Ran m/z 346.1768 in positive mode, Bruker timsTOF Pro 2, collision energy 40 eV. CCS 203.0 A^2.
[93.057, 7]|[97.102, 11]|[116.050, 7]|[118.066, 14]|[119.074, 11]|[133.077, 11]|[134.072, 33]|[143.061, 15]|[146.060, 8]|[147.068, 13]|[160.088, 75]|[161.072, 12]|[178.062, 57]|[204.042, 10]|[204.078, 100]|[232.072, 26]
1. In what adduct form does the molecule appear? [M+H]+
2. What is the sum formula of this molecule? C18H23N3O4
3. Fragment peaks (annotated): 232.072 C11H10N3O3+, 204.078 C10H10N3O2+, 178.062 C8H8N3O2+, 147.068 C9H9NO+, 134.072 C7H8N3+, 119.074 C8H9N+, 118.066 C8H8N+, 97.102 C7H13+
4. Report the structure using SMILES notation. CC1CCCC(OC(C)C(=O)Nc2cccc(-c3noc(=O)[nH]3)c2)C1
5. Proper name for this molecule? 2-[(3-methylcyclohexyl)oxy]-N-[3-(5-oxo-4,5-dihydro-1,2,4-oxadiazol-3-yl)phenyl]propanamide
